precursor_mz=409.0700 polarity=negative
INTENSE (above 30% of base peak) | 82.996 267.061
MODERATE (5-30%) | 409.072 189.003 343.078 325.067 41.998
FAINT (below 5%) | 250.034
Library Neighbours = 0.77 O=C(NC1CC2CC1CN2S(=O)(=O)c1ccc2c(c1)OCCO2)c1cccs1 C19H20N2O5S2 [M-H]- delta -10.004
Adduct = [M-H]-
Neutral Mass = 410.0770
Formula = C18H19FN2O4S2
Precursor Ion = C18H18FN2O4S2-
Fragments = 267.061 C12H12FN2O2S-; 189.003 C7H6FO3S-; 82.996 C4H3S-
Diagnostic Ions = 41.998 = cyanate
Rdbe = 10
Groups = amide, methoxy, sulfonamide, benzene ring, piperidine, pyrrolidine, thiophene
Smiles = COc1ccc(F)cc1S(=O)(=O)N1CC2CC1CC2NC(=O)c1cccs1
Instrument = Orbitrap ID-X
Collision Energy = NCE 30
